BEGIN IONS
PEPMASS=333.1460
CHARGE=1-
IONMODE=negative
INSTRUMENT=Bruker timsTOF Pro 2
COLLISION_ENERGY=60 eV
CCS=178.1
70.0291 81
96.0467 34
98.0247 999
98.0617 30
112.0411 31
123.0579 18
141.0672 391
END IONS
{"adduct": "[M-H]-", "formula": "C17H22N2O5", "fragments": "141.0672 C6H9N2O2-, 112.0411 C5H6NO2-, 98.0247 C4H4NO2-, 96.0467 C5H6NO-, 70.0291 C3H4NO-", "groups": "carboxylic acid; amide; lactam; benzene ring", "smiles": "CN1CC(C(=O)NCc2ccc(OCCCC(=O)O)cc2)CC1=O", "name": "4-(4-{[(1-methyl-5-oxopyrrolidin-3-yl)formamido]methyl}phenoxy)butanoic acid"}
